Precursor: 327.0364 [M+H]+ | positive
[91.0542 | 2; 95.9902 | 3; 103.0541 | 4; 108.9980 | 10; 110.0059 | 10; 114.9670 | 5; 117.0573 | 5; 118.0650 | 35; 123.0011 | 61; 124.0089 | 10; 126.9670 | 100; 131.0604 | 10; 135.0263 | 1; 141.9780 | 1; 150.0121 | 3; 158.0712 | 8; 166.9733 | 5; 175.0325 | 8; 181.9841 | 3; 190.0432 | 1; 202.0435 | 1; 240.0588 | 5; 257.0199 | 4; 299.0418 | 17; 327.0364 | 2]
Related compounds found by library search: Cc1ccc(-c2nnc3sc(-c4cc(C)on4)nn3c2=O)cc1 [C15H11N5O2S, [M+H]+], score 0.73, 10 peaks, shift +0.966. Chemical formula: C15H10N4OS2. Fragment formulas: 299.0418 C14H11N4S2+. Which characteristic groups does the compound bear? benzene ring; thiophene. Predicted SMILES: Cc1ccc(-c2nnc3sc(-c4cccs4)nn3c2=O)cc1. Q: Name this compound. 3-(4-methylphenyl)-7-(2-thienyl)-4H-[1,3,4]thiadiazolo[2,3-c][1,2,4]triazin-4-one. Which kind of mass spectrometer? Orbitrap ID-X. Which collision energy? NCE 45%.
